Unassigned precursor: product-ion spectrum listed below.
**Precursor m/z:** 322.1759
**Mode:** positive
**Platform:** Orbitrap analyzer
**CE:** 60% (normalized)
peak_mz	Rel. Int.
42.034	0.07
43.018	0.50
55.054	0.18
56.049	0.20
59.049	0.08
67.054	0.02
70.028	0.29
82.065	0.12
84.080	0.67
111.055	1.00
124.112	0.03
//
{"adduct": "[M+H]+", "neutral_mass": "321.1689", "precursor_ion": "C16H24N3O4+", "fragments": "111.055 C5H7N2O+; 84.080 C5H10N+; 43.018 C2H3O+", "diagnostic_ions": "84.080 = tetrahydropyridinium (piperidine type)", "formula": "C16H23N3O4", "rdbe": "7", "groups": "ester; amide; piperidine; pyrimidine", "smiles": "CC(=O)OC(C)(C)C(=O)N1CCC(Oc2ccnc(C)n2)CC1"}
